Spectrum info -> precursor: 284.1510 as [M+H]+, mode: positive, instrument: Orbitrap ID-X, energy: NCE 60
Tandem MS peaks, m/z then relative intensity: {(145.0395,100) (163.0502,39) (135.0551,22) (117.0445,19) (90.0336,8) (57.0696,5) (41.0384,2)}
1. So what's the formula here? C15H17N5O
2. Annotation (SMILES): CC(C)Cn1cc(NC(=O)c2ncn3ccccc23)cn1
